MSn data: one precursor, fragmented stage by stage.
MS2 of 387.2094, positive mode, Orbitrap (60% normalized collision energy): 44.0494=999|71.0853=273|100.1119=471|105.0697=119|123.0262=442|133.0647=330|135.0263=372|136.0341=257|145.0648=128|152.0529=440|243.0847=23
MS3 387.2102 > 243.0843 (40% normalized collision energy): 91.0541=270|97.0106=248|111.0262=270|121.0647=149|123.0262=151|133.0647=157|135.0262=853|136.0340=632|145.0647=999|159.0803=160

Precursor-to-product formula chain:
C22H31N2O2S+ -(C7H16N2O)-> C15H15OS+
Q: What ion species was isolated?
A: [M+H]+
Q: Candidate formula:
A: C22H30N2O2S
Q: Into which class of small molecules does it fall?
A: Carboxylic acids and derivatives / Amino acids, peptides, and analogues
Q: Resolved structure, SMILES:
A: CCC(C)CNCC(=O)N1CCc2sccc2C1COc1cccc(C)c1
Q: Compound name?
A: RU-SKI 43
